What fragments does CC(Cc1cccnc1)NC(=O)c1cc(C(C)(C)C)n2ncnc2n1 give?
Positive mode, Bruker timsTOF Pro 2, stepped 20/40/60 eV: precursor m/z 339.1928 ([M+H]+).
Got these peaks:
- LARGE (over 30%): 339.194 [C18H23N6O+], 120.081 [C8H10N+], 92.050 [C6H6N+]
- MEDIUM (5 to 30%): 220.120 [C10H14N5O+], 175.098 [C9H11N4+], 93.058 [C6H7N+]
- SMALL (up to 5%): 205.097 [C9H11N5O+], 203.093 [C10H11N4O+], 190.073 [C8H8N5O+], 119.036 [C5H3N4+], 118.066 [C8H8N+]
Ion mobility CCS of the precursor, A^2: 184.2
